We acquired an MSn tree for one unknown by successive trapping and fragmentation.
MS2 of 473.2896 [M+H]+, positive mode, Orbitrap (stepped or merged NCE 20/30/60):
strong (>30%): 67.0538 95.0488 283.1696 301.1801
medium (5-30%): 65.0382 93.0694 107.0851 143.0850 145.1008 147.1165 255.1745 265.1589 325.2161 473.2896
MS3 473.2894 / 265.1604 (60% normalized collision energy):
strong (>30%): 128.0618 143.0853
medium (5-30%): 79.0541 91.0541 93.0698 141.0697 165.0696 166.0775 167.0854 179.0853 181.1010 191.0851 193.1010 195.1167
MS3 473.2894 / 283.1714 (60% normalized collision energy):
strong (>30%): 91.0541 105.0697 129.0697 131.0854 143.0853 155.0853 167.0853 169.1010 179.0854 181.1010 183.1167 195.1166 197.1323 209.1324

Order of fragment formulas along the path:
C28H41O6+, minus C9H20O5 gives C19H21O+
C28H41O6+, minus C9H18O4 gives C19H23O2+
Question: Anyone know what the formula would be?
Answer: C28H40O6
Question: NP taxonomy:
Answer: Terpenoids > Steroids > Ergostane steroids
Question: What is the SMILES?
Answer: CC1=C(CO)C(=O)OC(C(C)C2CCC3C4CC5OC56C(O)CCC(=O)C6(C)C4CCC23C)C1
Question: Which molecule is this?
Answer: Dihydrowithaferin A
Question: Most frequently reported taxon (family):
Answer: Solanaceae
